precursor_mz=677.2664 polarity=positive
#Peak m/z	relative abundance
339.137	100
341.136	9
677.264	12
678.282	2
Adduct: [2M+H]+
Formula: C16H22N2O4S
Fragments: 339.137 C16H23N2O4S+
Instrument: Bruker timsTOF Pro 2
Collision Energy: 20 eV
Ccs: 240.3
